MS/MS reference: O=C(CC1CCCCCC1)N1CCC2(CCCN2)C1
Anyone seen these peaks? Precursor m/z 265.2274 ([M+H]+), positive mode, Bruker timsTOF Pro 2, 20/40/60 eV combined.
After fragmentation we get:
69.0702; 96 | 82.0654; 77 | 98.0967; 57 | 99.0927; 35 | 110.0968; 771 | 111.1170; 36 | 127.1235; 360 | 265.2285; 999.
